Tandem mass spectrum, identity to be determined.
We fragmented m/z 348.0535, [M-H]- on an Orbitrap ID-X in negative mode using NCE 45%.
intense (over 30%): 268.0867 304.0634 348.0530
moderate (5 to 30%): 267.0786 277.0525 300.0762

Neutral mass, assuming [M-H]-: 348.0535 + 1.0073 = 349.0608 Da.
Neutral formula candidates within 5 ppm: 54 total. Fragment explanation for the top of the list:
C11H22Cl2NO5P -1.4 ppm, 100%
C18H12N3O3P -2.4 ppm, 100%
C19H12ClN3O2 -2.9 ppm, 100%
On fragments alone C19H12ClN3O2 and C18H12N3O3P are a draw. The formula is C19H12ClN3O2 (-2.9 ppm, RDBE 15).
Product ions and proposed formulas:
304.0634 C18H11ClN3-, loss of carbon dioxide (CO2)
268.0867 C18H10N3-, loss of CHClO2
267.0786 C18H9N3-, loss of CH2ClO2
Class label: Diazanaphthalenes / Naphthyridines
Conclusion: Silmitasertib, C19H12ClN3O2, O=C(O)c1ccc2c(c1)nc(Nc1cccc(Cl)c1)c1ccncc12.
